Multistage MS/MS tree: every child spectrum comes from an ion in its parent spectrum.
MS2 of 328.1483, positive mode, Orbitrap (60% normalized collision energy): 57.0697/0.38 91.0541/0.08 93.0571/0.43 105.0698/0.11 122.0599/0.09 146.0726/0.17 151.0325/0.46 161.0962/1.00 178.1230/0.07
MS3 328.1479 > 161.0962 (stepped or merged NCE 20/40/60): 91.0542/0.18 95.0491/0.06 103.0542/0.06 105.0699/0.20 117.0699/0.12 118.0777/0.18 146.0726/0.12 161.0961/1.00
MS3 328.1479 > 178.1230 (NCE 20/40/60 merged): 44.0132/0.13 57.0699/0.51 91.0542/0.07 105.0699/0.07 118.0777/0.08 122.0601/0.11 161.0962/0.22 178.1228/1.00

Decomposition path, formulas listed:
C18H22N3OS+ -(C7H9N3S)-> C11H13O+
C18H22N3OS+ -(C7H6N2S)-> C11H16NO+
adduct	[M+H]+
formula	C18H21N3OS
smiles	CC(C)(C)c1ccc(C(=O)NC(=S)Nc2ccc(N)cc2)cc1
name	Tenovin-3
